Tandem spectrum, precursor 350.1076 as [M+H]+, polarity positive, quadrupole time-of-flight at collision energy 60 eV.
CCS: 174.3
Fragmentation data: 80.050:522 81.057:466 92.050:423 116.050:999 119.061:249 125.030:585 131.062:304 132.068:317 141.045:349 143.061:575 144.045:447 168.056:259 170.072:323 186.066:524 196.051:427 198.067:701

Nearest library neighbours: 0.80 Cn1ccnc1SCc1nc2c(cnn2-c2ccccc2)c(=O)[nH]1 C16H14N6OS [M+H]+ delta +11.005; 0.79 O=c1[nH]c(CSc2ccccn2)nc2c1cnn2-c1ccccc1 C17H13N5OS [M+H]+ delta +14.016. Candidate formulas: C18H15N5OS (+1.7 ppm), C10H19F4N5S2 (-4.2 ppm), C10H20FNO11 (-4.9 ppm); 85 CHNOPSFCl formulas within 10 ppm. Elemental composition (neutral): C18H15N5OS. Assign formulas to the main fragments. 196.051 C11H6N3O+; 125.030 C6H7NS+; 80.050 C5H6N+. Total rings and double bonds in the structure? 14. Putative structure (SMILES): Cc1ccc(SCc2nc3c(cnn3-c3ccccc3)c(=O)[nH]2)nc1.
